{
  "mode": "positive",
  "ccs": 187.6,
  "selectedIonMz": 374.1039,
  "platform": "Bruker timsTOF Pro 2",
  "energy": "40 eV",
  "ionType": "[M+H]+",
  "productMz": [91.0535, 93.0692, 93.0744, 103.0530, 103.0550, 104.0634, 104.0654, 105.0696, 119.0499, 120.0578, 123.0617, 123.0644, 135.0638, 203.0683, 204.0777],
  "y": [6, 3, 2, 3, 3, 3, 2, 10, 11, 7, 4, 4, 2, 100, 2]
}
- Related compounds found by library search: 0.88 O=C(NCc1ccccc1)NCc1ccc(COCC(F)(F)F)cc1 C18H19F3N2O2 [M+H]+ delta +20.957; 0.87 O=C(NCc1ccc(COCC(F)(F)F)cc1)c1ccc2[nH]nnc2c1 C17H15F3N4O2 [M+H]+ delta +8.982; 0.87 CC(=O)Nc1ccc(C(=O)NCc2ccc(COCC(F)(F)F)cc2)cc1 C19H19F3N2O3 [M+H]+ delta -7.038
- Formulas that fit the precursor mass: C13H22Cl2FN3O4 (-1.4 ppm), C17H18F3NO3S (+1.8 ppm), C14H17ClFN5O4 (+3.5 ppm), C14H22F3NO3S2 (-7.2 ppm), C11H17F2N3O9 (+8.9 ppm); 118 CHNOPSFCl formulas within 10 ppm
- Which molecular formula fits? C17H18F3NO3S
- m/z 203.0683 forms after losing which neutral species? C7H9NO2S
- Compute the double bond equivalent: 8
- Compound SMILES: c1cc(S(=O)(=O)NCc2ccc(COCC(F)(F)F)cc2)ccc1C
